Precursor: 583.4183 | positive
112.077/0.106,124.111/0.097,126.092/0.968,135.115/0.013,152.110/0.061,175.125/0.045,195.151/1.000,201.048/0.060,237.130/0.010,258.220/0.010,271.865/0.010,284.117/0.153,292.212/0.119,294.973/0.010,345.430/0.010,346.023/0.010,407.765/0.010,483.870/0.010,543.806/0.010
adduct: [2M+H]+
neutral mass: 291.2059
formula: C15H25N5O
smiles: c1nnc(CC)n1CCNC(=O)C1CCCNC1C1CC1
instrument: Bruker timsTOF Pro 2
collision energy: 60 eV
ccs: 239.0
